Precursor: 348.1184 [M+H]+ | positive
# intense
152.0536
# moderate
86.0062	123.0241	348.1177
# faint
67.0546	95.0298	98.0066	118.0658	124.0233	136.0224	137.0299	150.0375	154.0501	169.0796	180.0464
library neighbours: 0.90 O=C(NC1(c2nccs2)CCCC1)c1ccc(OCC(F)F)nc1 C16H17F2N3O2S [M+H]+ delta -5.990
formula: C17H18FN3O2S
fragments: 180.0464 C9H7FNO2+; 123.0241 C7H4FO+; 86.0062 C3H4NS+
smiles: O=C(CNC(=O)c1cccc(F)c1)NC1(c2nccs2)CCCC1
name: 2-[(3-fluorophenyl)formamido]-N-[1-(1,3-thiazol-2-yl)cyclopentyl]acetamide
instrument: Bruker timsTOF Pro 2
collision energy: stepped 20/40/60 eV
ccs: 178.7
